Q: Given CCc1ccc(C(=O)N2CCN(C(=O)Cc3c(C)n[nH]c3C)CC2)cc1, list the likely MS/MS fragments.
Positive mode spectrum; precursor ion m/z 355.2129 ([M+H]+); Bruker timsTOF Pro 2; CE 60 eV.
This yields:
mz <- c(68.050, 77.039, 79.055, 103.055, 105.070, 109.076, 133.065)
int <- c(8, 31, 46, 37, 80, 100, 87)
